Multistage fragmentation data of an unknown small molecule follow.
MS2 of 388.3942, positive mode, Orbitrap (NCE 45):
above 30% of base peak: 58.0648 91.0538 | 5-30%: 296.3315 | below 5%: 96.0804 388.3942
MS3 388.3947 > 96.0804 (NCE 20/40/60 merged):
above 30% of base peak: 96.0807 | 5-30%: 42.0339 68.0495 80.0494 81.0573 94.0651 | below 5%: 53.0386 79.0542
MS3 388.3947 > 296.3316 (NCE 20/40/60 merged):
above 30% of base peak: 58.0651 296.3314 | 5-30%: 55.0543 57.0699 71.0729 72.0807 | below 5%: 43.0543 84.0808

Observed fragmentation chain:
C27H50N+ -(C7H8)-> C20H42N+
Question: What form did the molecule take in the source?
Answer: [M]+
Question: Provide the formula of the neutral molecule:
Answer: C27H50N+
Question: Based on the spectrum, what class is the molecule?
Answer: Benzene and substituted derivatives / Phenylmethylamines
Question: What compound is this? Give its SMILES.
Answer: CCCCCCCCCCCCCCCCCC[N+](C)(C)Cc1ccccc1
Question: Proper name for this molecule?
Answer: N-Benzyldimethylstearyl ammonium
